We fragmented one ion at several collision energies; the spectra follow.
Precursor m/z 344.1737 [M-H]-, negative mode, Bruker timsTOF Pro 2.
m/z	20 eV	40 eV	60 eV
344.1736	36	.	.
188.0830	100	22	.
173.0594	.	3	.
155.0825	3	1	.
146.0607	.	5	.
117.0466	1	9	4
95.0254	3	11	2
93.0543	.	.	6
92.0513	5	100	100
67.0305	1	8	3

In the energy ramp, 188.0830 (C10H10N3O-) starts as the base peak and 92.0513 (C6H6N-) ends as it.
Question: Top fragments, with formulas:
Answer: 188.0830 C10H10N3O-; 95.0254 C4H3N2O-; 92.0513 C6H6N-
Question: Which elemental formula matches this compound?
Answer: C17H23N5O3
Question: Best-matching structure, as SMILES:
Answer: CC1NC(C(=O)NCC(=O)NC(C)(C)C)=NN(c2ccccc2)C1=O
